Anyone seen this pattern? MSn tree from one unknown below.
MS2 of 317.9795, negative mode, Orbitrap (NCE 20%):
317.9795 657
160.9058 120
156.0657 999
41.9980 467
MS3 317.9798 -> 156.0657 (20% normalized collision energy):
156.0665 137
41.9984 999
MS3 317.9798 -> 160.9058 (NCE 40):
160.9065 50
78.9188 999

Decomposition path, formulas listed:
C11H13BrNO3S- -(C4H3BrS)-> C7H10NO3-
C11H13BrNO3S- -(C7H11NO3)-> C4H2BrS-
What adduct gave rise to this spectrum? [M-H]-. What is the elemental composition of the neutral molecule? C11H14BrNO3S. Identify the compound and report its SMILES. O=C(NCC1(O)CCOCC1)c1cc(Br)cs1.
